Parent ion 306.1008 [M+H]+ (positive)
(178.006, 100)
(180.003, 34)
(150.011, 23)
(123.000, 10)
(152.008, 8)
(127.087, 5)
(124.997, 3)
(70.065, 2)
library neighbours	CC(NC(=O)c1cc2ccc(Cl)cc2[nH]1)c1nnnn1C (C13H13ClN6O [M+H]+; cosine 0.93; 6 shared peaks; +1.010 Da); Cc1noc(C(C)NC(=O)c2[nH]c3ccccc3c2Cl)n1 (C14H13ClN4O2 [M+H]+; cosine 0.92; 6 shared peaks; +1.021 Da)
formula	C15H16ClN3O2
rdbe	9
smiles	CN1CCCN(C(=O)c2cc3cc(Cl)ccc3[nH]2)CC1=O
instrument	Bruker timsTOF Pro 2
collision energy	40 eV
ccs	169.3
